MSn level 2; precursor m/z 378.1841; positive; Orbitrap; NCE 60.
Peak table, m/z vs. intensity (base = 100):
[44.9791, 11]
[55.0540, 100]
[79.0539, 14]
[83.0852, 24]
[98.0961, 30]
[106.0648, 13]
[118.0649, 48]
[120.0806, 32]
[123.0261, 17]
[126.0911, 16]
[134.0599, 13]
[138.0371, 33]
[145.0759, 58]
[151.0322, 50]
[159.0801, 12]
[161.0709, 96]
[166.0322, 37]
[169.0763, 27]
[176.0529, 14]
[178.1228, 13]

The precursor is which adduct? [M+H]+
Which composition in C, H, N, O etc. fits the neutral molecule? C19H27N3O3S
functional_groups: amide; aniline nitrogen; benzene ring
Structure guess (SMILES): CCCCN1N=C(C(=O)N2CCCCCC2)S(=O)(=O)c2ccc(C)cc21
Molecule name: 1-AZEPANYL(1-BUTYL-7-METHYL-4,4-DIOXIDO-1H-4,1,2-BENZOTHIADIAZIN-3-YL)METHANONE
